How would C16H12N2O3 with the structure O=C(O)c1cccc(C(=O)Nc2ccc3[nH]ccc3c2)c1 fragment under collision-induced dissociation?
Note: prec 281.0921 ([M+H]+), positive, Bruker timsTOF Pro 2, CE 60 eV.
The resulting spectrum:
65.040[45], 73.007[24], 74.016[32], 75.025[110], 89.039[46], 93.034[208], 103.018[47], 104.050[93], 106.066[40], 116.050[150], 121.029[999], 131.060[54], 149.024[234], 154.067[27], 234.081[21]
CCS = 168.1
